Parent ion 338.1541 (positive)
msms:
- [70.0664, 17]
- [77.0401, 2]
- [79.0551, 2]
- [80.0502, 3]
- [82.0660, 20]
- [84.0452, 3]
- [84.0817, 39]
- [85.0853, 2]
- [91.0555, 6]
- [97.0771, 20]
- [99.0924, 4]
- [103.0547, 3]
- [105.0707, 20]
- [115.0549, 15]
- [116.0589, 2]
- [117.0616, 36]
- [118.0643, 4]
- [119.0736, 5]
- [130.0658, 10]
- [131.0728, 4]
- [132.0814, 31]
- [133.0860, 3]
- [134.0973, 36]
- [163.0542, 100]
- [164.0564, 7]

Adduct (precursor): [M+H]+
Exact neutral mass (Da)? 337.1460
Suggest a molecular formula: C16H23N3O3S
Structural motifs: amide, sulfonamide, benzene ring, piperidine
Identify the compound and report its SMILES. CC(=O)NC1CCCN(S(=O)(=O)N2CCc3ccccc3C2)C1
What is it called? N-[1-(1,2,3,4-tetrahydroisoquinoline-2-sulfonyl)piperidin-3-yl]acetamide
Instrument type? Bruker timsTOF Pro 2
Collision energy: 60 eV
CCS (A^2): 172.2
